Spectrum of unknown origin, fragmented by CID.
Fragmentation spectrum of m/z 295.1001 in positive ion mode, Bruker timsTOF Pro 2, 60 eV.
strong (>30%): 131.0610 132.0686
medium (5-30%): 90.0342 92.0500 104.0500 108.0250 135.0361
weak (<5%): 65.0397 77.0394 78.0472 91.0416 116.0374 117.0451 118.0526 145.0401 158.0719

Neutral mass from [M+H]+: 295.1001 - 1.0073 = 294.0928 Da.
42 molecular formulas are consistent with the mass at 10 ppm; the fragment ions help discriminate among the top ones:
C13H12F2N4O2 0.0 ppm, 100%
C14H16FN2O2P -1.8 ppm, 100%
C16H11FN4O +3.9 ppm, 100%
C11H11F5N4 +8.3 ppm, 100%
C9H8F2N10 +9.1 ppm, 100%
The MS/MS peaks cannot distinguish C16H11FN4O from C11H11F5N4. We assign C16H11FN4O (+3.9 ppm error, RDBE 13).
Formulas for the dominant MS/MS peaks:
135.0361 C7H4FN2+, loss of C9H8N2O
132.0686 C8H8N2+, loss of C8H4FN2O
117.0451 C7H5N2+, loss of C9H7FN2O
108.0250 C6H3FN+, loss of C10H9N3O
104.0500 C7H6N+, loss of C9H6FN3O
92.0500 C6H6N+, loss of C10H6FN3O
90.0342 C6H4N+, loss of C10H8FN3O
These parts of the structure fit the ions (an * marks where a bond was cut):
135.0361 *Nc1ccc(F)c(C#N)c1
132.0686 *c1ccc2c(c1)ncn2C
108.0250 *Nc1ccc(F)c(*)c1
104.0500 *c1ccc(*)c(C#N)c1
Result: N-(3-cyano-4-fluorophenyl)-1-methyl-1H-1,3-benzodiazole-5-carboxamide | C16H11FN4O | Cn1cnc2cc(C(=O)Nc3ccc(F)c(C#N)c3)ccc21
